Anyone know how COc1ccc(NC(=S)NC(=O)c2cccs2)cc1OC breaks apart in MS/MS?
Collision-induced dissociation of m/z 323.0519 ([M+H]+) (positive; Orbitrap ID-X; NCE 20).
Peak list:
(85.010,26) (110.990,168) (128.016,999) (154.086,141) (196.043,38) (323.053,46)
